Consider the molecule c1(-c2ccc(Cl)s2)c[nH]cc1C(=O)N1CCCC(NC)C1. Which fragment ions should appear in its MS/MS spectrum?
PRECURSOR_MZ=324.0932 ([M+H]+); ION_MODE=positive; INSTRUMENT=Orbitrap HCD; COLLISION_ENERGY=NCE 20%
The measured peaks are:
strong (>30%): 84.081 [C5H10N+] 115.123 [C6H15N2+] 324.093 [C15H19ClN3OS+]
medium (5-30%): 141.102 [C7H13N2O+] 209.978 [C9H5ClNOS+] 293.051 [C14H14ClN2OS+]
